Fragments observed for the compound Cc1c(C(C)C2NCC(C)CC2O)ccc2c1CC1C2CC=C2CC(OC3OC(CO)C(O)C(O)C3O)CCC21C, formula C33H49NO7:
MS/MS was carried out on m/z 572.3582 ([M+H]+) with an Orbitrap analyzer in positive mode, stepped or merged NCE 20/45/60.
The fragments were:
intense (over 30%): 84.0804 [C5H10N+]	457.2583 [C27H37O6+]	572.3580 [C33H50NO7+]. moderate (5 to 30%): 85.0281 [C4H5O2+]	85.0645 [C5H9O+]	114.0910 [C6H12NO+]	124.1117 [C8H14N+]	131.0852 [C10H11+]	133.1009 [C10H13+]	142.1223 [C8H16NO+]	145.1009 [C11H13+]	157.1009 [C12H13+]	159.1166 [C12H15+]	171.1167 [C13H15+]	277.1953 [C21H25+]. faint (up to 5%): 554.3461 [C33H48NO6+].
